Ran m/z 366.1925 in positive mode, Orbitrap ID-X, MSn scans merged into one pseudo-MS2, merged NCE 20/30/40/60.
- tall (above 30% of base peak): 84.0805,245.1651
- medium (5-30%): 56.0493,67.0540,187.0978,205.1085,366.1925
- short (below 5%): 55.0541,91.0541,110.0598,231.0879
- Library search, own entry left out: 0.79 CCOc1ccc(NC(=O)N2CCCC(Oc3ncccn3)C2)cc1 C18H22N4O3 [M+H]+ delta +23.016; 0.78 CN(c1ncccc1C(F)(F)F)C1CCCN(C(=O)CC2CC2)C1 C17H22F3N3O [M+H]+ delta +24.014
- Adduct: [M+H]+
- Formulas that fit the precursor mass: C20H23N5O2 (+0.1 ppm), C17H27ClF3N3 (+1.8 ppm), C17H24FN5O3 (-3.0 ppm), C15H23F4N5O (+3.7 ppm), C17H29F2NO3S (+4.4 ppm); 21 CHNOPSFCl formulas within 5 ppm
- Give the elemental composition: C20H23N5O2
- Which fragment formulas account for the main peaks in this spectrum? 245.1651 C15H21N2O+, 205.1085 C10H13N4O+, 187.0978 C10H11N4+, 84.0805 C5H10N+, 67.0540 C5H7+, 56.0493 C3H6N+
- Please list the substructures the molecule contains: nitrile, urea, benzene ring, piperidine
- Any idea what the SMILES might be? N#Cc1nccnc1OC1CCCN(C(=O)NCCCc2ccccc2)C1
